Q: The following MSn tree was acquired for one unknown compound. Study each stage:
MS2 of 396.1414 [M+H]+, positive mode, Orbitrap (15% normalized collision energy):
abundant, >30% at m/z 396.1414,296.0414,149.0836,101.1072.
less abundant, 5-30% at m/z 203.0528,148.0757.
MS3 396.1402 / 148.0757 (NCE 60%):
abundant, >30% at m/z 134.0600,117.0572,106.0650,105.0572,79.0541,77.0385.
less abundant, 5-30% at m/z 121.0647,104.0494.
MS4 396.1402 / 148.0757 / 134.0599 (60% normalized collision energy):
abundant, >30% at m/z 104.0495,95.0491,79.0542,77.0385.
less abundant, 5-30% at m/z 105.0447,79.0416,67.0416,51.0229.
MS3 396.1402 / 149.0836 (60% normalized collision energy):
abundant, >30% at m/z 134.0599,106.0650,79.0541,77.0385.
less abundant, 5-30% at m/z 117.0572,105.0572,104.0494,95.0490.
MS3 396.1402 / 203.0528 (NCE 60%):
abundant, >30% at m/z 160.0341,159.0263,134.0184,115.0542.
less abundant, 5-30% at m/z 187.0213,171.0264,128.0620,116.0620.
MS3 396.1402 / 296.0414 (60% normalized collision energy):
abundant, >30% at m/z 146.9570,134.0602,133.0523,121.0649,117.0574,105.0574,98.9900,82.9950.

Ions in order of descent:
C18H26N3O3S2+, minus C9H16N2O2S2 gives C9H10NO+, minus CH2 gives C8H8NO+
C18H26N3O3S2+, minus C9H15N2O2S2 gives C9H11NO+
C18H26N3O3S2+, minus C5H12N2 gives C13H14NO3S2+
Deduce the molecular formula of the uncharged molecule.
C18H25N3O3S2
Suggested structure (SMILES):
C(NS(=O)(=O)c1cccs1)C(c1ccc(OC)cc1)N1CCN(C)CC1
